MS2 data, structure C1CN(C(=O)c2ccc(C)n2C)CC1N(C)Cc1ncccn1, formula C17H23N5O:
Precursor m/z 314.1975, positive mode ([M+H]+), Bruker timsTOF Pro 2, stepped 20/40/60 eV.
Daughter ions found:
67.055 2
94.066 7
107.061 3
122.061 100
191.093 3
191.118 5
219.125 26
314.198 22
Collision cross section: 172.0
